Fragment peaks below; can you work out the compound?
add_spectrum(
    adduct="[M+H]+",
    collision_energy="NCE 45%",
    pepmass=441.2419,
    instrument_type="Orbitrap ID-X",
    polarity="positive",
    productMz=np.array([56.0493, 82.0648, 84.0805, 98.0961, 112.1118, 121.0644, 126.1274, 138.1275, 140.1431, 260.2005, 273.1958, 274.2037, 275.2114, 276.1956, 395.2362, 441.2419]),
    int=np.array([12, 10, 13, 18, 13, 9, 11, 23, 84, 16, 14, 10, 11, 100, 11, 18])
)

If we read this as [M+H]+, the neutral should be 441.2419 - 1.0073 = 440.2346 Da.
Accurate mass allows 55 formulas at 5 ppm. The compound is C22H36N2O5S (+0.3 ppm, 6 rings plus double bonds).
Fragment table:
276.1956 C17H26NO2+, loss of C5H11NO3S
273.1958 C17H25N2O+, loss of C5H12O4S
260.2005 C17H26NO+, loss of C5H11NO4S
140.1431 C9H18N+, loss of C13H19NO5S
138.1275 C9H16N+, loss of C13H21NO5S
112.1118 C7H14N+, loss of C15H23NO5S
98.0961 C6H12N+, loss of C16H25NO5S
84.0805 C5H10N+, loss of C17H27NO5S; tetrahydropyridinium (piperidine type)
56.0493 C3H6N+, loss of C19H31NO5S
Fragments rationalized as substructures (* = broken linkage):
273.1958 *NC(*)Cc1ccc(OCCCCC2CCNCC2)cc1
260.2005 *C(*)Cc1ccc(OCCCCC2CCNCC2)cc1
140.1431 *CCCCC1CCNCC1
138.1275 *CCCCC1CCNCC1
Chemical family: Organic acids and derivatives > Carboxylic acids and derivatives > Amino acids, peptides, and analogues
The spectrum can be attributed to tirofiban, C22H36N2O5S, CCCCS(=O)(=O)NC(Cc1ccc(OCCCCC2CCNCC2)cc1)C(=O)O.
Exact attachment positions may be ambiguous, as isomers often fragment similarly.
